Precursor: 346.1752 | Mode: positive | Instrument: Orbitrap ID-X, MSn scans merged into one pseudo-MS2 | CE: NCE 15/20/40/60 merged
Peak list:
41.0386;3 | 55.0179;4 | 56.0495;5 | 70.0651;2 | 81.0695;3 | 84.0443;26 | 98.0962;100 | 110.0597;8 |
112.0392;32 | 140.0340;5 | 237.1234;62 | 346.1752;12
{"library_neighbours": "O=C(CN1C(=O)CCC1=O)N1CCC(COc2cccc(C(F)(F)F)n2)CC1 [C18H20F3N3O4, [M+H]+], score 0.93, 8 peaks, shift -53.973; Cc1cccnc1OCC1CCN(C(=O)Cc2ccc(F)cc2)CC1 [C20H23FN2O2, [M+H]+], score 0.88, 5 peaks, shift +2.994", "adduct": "[M+H]+", "formula": "C18H23N3O4", "fragments": "237.1234 C12H17N2O3+, 112.0392 C5H6NO2+, 110.0597 C6H8NO+, 98.0962 C6H12N+, 84.0443 C4H6NO+", "groups": "amide, imide, pyridine, piperidine", "smiles": "Cc1cccnc1OCC1CCN(C(=O)CN2C(=O)CCC2=O)CC1"}
